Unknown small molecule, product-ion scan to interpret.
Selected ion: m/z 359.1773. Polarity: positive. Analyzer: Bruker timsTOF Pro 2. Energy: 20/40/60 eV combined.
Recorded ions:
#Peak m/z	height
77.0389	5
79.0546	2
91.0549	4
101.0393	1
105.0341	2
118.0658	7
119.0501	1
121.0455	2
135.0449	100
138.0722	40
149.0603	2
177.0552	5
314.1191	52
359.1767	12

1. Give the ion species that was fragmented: [M+H]+
2. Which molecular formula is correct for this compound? C20H23FN2O3
3. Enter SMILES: CN(C)C(CNC(=O)CCc1ccc2c(c1)OCO2)c1cccc(F)c1
